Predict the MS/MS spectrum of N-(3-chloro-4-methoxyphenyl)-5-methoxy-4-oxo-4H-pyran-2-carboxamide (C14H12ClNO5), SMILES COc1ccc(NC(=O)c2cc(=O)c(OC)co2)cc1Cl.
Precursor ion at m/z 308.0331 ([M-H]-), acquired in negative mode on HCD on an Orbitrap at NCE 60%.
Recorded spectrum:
110.000	100
82.005	77
167.985	77
125.024	16
151.990	2
132.008	2
44.998	2
